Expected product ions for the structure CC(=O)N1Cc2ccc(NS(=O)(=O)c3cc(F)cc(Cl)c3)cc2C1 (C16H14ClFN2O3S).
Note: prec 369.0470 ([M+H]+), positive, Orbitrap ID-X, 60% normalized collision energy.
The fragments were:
43.018, 9
78.046, 4
80.062, 4
105.057, 3
106.065, 28
107.073, 29
132.068, 19
133.076, 50
134.084, 52
161.071, 4
175.087, 22
176.095, 100
199.079, 3
